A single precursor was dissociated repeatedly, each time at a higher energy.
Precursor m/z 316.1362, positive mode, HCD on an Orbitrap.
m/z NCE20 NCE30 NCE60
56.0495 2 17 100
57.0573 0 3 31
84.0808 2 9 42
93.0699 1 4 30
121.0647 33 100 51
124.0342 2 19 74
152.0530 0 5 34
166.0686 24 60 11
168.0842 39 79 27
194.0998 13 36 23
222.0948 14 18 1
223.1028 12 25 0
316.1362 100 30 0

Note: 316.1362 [C18H22NO2S+] is the top peak at low CE, replaced by 56.0495 [C3H6N+] once the energy is high.
Question: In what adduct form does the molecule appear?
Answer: [M+H]+
Question: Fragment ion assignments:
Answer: 223.1028 C12H17NOS+, 222.0948 C12H16NOS+, 194.0998 C11H16NS+, 168.0842 C9H14NS+, 166.0686 C9H12NS+, 152.0530 C8H10NS+, 124.0342 C7H8S+, 121.0647 C8H9O+
Question: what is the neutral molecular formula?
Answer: C18H21NO2S
Question: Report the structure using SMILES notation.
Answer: CC(Oc1ccccc1)C(=O)N1CCC(c2ccsc2)CC1
